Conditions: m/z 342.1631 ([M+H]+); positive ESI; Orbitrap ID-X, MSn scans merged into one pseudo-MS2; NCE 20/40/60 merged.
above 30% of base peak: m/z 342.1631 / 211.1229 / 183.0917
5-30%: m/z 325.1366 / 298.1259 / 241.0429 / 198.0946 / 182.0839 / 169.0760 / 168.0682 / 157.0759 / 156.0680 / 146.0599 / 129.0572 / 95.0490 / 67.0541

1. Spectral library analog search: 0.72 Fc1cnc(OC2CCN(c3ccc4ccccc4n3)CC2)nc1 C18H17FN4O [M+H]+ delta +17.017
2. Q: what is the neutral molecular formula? C19H23N3OS
3. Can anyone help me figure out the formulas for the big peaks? 211.1229 C14H15N2+; 183.0917 C12H11N2+; 157.0759 C10H9N2+
